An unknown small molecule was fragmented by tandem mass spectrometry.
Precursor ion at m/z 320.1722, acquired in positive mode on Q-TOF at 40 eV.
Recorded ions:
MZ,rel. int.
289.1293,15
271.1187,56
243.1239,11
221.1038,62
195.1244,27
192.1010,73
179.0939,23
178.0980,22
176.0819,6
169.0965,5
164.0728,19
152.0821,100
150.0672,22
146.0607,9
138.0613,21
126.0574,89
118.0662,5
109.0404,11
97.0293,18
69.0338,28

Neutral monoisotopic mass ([M+H]+): 320.1722 - 1.0073 = 319.1649 Da
Candidate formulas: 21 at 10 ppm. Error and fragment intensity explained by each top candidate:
C15H21N5O3 +1.5 ppm, 88%
C9H22N9O2P +4.7 ppm, 88%
C15H26FNO3S +10.0 ppm, 72%
Equal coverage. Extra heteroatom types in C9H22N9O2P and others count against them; C15H21N5O3 stands (+1.5 ppm, RDBE 8).
Assign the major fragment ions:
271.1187 C14H15N4O2+, loss of CH7NO
221.1038 C10H13N4O2+, loss of C5H9NO
195.1244 C9H15N4O+, loss of C6H7NO2
179.0939 C8H11N4O+, loss of C7H11NO2
178.0980 C9H12N3O+, loss of C6H10N2O2
152.0821 C7H10N3O+, loss of C8H12N2O2
150.0672 C7H8N3O+, loss of C8H14N2O2
126.0574 C6H8NO2+, loss of C9H14N4O
69.0338 C4H5O+, loss of C11H17N5O2
Solution: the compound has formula C15H21N5O3 and SMILES CNC(=O)C1(C(=O)N2CCN(c3nccc(OC)n3)CC2)CC1.
